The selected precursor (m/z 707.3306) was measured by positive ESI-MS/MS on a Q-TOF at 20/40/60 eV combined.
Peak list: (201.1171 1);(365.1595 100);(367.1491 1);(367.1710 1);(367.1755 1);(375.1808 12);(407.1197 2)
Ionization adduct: [2M+Na]+. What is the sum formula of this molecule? C18H22N4O3. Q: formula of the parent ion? C36H44N8NaO6+. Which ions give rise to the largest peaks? 365.1595 C18H22N4NaO3+. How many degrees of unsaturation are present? 10.
